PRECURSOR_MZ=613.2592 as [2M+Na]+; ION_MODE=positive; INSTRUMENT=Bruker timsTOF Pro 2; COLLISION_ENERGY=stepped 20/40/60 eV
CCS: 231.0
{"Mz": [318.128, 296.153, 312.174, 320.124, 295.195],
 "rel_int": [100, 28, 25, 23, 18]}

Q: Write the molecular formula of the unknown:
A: C14H21N3O2S
